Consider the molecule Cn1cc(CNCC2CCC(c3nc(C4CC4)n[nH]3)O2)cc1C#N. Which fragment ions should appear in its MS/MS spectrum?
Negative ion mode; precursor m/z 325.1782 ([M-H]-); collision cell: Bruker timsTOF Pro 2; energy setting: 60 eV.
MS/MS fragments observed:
66.035 / 0.05 [C4H4N-]
106.045 / 0.04
108.056 / 0.06 [C5H6N3-]
121.064 / 0.09
122.071 / 0.04 [C6H8N3-]
123.079 / 0.03
134.071 / 0.15 [C7H8N3-]
136.052 / 0.03 [C6H6N3O-]
147.079 / 0.17
148.088 / 1.00 [C8H10N3-]
CCS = 179.4
